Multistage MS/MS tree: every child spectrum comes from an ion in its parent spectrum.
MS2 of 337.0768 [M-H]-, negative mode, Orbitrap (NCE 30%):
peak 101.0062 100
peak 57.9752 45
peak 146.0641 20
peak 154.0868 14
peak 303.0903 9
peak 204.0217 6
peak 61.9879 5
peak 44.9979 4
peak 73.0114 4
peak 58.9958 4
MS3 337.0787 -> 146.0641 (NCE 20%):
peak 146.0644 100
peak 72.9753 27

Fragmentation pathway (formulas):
C16H18ClN2O2S- -(C10H6ClNO)-> C6H12NOS-
- So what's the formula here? C16H19ClN2O2S
- Top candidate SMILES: CC(C)(C)NC(=O)CSCc1cc(-c2ccc(Cl)cc2)no1
